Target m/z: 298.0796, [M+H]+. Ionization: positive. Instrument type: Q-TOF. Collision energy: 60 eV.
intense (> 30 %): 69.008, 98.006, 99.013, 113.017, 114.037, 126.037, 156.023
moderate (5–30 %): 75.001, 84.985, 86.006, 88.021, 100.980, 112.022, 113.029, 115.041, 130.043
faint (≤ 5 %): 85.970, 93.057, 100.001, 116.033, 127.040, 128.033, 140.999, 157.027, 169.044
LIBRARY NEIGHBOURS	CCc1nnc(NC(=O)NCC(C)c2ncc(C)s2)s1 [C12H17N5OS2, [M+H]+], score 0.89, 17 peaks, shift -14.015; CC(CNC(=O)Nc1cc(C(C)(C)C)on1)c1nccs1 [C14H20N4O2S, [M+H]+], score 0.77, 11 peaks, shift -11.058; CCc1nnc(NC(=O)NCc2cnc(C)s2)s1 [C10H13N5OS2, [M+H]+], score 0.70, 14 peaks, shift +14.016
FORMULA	C11H15N5OS2
PRECURSOR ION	C11H16N5OS2+
FRAGMENTS	126.037 C6H8NS+; 114.037 C5H8NS+; 113.017 C4H5N2S+; 98.006 C4H4NS+; 69.008 C2HN2O+
SMILES	CCc1nnc(NC(=O)NCC(C)c2nccs2)s1
